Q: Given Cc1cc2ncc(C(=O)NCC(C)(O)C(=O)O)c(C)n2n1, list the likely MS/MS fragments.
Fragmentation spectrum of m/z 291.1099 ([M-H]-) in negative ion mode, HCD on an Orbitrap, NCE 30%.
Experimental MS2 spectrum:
m/z,интенсивность
41.9981,0.578
70.0293,0.093
98.0243,0.498
118.0505,0.253
144.0296,0.178
146.0718,0.627
189.0775,0.450
190.0616,0.081
203.0931,0.558
229.1088,0.085
245.1038,1.000
291.1094,0.821
